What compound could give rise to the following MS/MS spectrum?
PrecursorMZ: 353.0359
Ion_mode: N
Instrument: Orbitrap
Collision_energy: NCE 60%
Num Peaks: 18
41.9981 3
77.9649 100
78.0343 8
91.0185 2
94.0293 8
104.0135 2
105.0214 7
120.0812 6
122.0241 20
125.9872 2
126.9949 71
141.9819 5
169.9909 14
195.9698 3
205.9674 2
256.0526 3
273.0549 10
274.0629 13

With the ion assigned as [M-H]-, the free molecule has mass 353.0359 + 1.0073 = 354.0432.
formula_candidates=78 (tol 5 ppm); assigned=C15H15ClN2O4S; error=-2.6 ppm; rdbe=9
Top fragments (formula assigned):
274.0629 C15H13ClNO2-, loss of HNO2S
273.0549 C15H12ClNO2-, loss of H2NO2S
169.9909 C6H4NO3S-, loss of C9H10ClNO
126.9949 C6H4ClO-, loss of C9H10N2O3S
77.9649 NO2S-, loss of C15H14ClNO2
The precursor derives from Xipamide (C15H15ClN2O4S), SMILES Cc1cccc(C)c1NC(=O)c1cc(S(N)(=O)=O)c(Cl)cc1O.
Name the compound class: Benzene and substituted derivatives / Anilides
